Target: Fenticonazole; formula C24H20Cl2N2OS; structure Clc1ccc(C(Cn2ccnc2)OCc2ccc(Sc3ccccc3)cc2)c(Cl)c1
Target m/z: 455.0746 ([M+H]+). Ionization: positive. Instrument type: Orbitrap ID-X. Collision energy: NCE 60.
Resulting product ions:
**high** 199.058 [C13H11S+]
**mid** 167.086 / 184.034 [C12H8S+]
**low** 69.045 [C3H5N2+] / 165.070 / 166.078
